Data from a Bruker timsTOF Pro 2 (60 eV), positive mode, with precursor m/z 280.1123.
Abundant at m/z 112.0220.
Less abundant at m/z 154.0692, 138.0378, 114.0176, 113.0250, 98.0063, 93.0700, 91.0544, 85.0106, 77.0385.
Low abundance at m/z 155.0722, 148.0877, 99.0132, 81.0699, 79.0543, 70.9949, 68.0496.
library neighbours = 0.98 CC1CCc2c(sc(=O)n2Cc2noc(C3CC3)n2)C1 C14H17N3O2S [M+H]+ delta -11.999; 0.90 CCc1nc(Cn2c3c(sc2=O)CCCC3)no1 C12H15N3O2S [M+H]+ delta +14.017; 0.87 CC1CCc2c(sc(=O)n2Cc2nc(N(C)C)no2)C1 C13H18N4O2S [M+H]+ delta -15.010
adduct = [M+H]+
neutral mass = 279.1041
candidate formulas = C10H18FN3O3S (-1.0 ppm), C7H16F3N3O5 (+2.9 ppm), C13H17N3O2S (+3.1 ppm), C10H21N3O2S2 (-8.9 ppm); 25 CHNOPSFCl formulas within 10 ppm
formula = C13H17N3O2S
name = 3-[(5-ethyl-1,2,4-oxadiazol-3-yl)methyl]-6-methyl-2,3,4,5,6,7-hexahydro-1,3-benzothiazol-2-one
smiles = CCc1nc(Cn2c3c(sc2=O)CC(C)CC3)no1
